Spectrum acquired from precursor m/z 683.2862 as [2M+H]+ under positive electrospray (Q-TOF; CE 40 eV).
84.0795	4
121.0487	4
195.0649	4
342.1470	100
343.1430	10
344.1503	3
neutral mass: 341.1400
formula: C16H16FN7O
precursor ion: C32H33F2N14O2+
rdbe: 12
smiles: c1(C(=O)N2CCCC2c2cccc(F)c2)nc(C)n(-c2nnc[nH]2)n1
